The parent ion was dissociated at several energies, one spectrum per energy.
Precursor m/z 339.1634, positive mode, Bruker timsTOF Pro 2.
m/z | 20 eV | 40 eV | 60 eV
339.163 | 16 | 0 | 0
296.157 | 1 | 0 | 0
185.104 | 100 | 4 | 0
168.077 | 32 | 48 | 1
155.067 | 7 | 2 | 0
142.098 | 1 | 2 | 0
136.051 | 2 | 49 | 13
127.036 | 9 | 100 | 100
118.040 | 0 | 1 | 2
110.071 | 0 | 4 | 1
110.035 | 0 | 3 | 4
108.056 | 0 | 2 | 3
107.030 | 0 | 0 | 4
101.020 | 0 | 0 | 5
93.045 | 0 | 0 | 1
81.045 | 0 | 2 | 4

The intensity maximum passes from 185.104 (C7H13N4O2+) at low energy to 127.036 (C7H5F2+) at high energy.
adduct	[M+H]+
fragments	185.104 C7H13N4O2+, 168.077 C7H10N3O2+, 127.036 C7H5F2+
formula	C16H20F2N4O2
smiles	CCC(NC(=O)Nc1ccn(CCOC)n1)c1cc(F)ccc1F
